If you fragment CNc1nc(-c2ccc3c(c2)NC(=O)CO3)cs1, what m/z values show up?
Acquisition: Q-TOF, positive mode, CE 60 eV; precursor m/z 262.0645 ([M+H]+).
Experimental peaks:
major [>30%]: 118.053 121.011 134.006 136.023 144.045 151.033 176.024 218.039
moderate [5-30%]: 77.039 91.043 104.050 109.011 120.045 132.045 134.061 148.023 149.006 150.014 150.029 164.017
